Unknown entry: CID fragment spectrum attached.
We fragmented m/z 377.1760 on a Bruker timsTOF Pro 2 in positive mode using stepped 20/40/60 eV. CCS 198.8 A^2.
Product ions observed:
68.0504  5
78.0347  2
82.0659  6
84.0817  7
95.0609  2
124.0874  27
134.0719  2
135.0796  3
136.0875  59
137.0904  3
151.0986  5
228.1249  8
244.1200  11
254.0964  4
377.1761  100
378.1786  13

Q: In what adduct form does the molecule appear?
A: [M+H]+
Q: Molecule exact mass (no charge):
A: 376.1681
Q: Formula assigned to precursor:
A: C17H25N6O2S+
Q: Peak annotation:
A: 228.1249 C12H14N5+; 136.0875 C7H10N3+; 124.0874 C6H10N3+; 84.0817 C5H10N+; 82.0659 C5H8N+
Q: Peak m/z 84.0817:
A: C5H10N+
Q: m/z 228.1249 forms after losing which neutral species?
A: C5H11NO2S
Q: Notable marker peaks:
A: 84.0817 = tetrahydropyridinium (piperidine type)
Q: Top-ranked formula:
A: C17H24N6O2S
Q: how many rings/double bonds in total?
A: 9
Q: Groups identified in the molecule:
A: sulfonamide, pyridine, piperidine
Q: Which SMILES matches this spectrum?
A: Cn1c(CNc2ccc(S(=O)(=O)N3CCCCC3)cn2)nnc1C1CC1
